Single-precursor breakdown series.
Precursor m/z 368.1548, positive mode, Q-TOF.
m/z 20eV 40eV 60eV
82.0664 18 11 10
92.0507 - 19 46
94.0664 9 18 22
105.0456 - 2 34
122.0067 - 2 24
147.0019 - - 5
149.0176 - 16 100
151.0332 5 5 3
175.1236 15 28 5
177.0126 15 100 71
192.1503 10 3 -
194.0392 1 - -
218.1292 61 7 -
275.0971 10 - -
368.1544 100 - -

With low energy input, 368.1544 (C19H22N5OS+) is the prominent product ion; with high energy input, 149.0176 (C7H5N2S+) is.
Precursor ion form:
[M+H]+
Which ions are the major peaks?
275.0971 C13H15N4OS+; 218.1292 C12H16N3O+; 192.1503 C11H18N3+; 177.0126 C8H5N2OS+; 175.1236 C11H15N2+; 149.0176 C7H5N2S+; 105.0456 C6H5N2+; 94.0664 C6H8N+
State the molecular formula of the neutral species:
C19H21N5OS
Can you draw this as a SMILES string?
Nc1c(C(=O)NC2CCN(Cc3cccnc3)CC2)sc2ncccc12
